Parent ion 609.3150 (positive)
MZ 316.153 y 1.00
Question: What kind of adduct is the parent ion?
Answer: [2M+Na]+
Question: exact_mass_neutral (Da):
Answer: 293.1627
Question: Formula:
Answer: C16H23NO4
Question: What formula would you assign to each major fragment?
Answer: 316.153 C16H23NNaO4+
Question: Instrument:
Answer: Bruker timsTOF Pro 2
Question: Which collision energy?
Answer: stepped 20/40/60 eV
Question: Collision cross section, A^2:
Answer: 237.9
